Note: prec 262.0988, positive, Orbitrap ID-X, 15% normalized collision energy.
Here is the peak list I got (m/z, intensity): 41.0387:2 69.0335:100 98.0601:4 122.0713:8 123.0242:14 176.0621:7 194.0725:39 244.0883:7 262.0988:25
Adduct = [M+H]+
Formula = C13H12FN3O2
Precursor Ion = C13H13FN3O2+
Fragments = 194.0725 C9H9FN3O+, 122.0713 C6H8N3+, 69.0335 C4H5O+
Smiles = O=C(NCc1noc(-c2ccc(F)cc2)n1)C1CC1
